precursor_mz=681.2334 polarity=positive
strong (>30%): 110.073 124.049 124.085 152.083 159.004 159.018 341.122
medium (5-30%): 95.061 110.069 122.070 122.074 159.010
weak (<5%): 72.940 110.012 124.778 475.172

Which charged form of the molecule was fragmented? [2M+H]+. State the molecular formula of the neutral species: C15H15F3N4O2. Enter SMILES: CN(CC1OCCC1c1ncn[nH]1)C(=O)c1ccc(F)c(F)c1F. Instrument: Bruker timsTOF Pro 2. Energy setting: 60 eV.
